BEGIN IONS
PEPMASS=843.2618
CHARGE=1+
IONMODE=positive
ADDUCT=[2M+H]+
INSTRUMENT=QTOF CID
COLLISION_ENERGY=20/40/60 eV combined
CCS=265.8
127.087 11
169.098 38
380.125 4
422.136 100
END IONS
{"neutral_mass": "421.1283", "formula": "C17H22F3N3O4S", "fragments": "169.098 C8H13N2O2+; 127.087 C6H11N2O+", "smiles": "c1(C(F)(F)F)cc(CNC(=O)N2CCC(NC(C)=O)CC2)cc(S(C)(=O)=O)c1"}
